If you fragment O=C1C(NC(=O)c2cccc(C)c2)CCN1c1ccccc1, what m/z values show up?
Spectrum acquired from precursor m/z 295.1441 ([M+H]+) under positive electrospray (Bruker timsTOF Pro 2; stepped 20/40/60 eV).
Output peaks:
91.055 [61]
119.050 [100]
132.082 [2]
160.076 [21]
277.134 [14]
295.145 [12]
Collision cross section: 174.2
